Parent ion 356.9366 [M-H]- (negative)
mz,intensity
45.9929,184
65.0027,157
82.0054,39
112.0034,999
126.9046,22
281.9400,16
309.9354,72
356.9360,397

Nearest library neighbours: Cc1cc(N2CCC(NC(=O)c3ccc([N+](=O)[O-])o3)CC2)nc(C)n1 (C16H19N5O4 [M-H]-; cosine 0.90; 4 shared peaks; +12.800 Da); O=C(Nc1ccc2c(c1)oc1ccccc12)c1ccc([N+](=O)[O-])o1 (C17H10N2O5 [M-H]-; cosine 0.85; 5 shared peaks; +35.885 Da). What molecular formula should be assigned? C11H7IN2O4. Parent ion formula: C11H6IN2O4-. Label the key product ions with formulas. 309.9354 C11H5INO2-, 112.0034 C4H2NO3-, 82.0054 C4H2O2-, 65.0027 C4HO-, 45.9929 NO2-. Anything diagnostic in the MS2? 126.9046 = iodide. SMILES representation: O=C(Nc1ccc(I)cc1)c1ccc([N+](=O)[O-])o1. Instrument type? Orbitrap ID-X. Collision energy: 20% (normalized).
